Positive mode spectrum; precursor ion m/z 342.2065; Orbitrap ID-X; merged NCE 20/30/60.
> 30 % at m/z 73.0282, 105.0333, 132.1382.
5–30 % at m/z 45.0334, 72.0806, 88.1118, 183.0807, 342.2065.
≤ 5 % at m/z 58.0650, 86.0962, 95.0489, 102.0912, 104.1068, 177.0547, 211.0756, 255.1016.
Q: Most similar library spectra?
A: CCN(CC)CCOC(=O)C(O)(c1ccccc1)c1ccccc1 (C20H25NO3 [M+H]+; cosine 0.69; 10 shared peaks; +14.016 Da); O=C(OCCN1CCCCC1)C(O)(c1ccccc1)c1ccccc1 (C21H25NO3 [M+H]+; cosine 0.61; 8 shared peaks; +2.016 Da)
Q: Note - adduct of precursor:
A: [M]+
Q: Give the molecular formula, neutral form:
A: C21H28NO3+
Q: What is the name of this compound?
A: Methylbenactyzium
Q: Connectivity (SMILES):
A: CC[N+](C)(CC)CCOC(=O)C(O)(c1ccccc1)c1ccccc1
